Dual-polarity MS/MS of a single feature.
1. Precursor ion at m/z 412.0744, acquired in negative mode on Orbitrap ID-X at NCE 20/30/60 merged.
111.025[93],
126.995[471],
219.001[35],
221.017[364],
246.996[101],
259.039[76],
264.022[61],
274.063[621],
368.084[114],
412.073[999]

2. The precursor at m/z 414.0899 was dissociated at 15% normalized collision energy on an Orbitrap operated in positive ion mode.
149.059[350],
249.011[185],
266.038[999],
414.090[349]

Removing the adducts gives 413.0817 from 412.0744 as [M-H]-, 413.0826 from 414.0899 as [M+H]+.
Formula	C22H17ClFNO4
Fragments	from the [M+H]+ precursor, 266.038 C13H10ClFNO2+, 249.011 C13H7ClFO2+, 149.059 C9H9O2+
Smiles	O=C(NC(C)c1ccc(C(=O)O)cc1)c1cc(Cl)ccc1Oc1ccc(F)cc1
